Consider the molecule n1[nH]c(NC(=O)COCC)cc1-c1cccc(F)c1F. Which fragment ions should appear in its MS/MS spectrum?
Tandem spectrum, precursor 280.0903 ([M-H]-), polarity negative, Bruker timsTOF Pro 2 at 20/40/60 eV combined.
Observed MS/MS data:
[280.090,999] (C13H12F2N3O2-)
[194.053,985] (C9H6F2N3-)
[251.052,138] (C11H7F2N3O2-)
[119.030,73]
[113.021,63] (C6H3F2-)
[220.032,55] (C10H4F2N3O-)
[234.049,35] (C11H6F2N3O-)
CCS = 163.4
